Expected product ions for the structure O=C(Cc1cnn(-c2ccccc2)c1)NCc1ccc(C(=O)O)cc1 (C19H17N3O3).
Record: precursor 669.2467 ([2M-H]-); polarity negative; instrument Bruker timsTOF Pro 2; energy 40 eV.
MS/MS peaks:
m/z (Th)	157.076	183.055	290.129	334.121
Int.	91	38	70	999
CCS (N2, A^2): 246.5
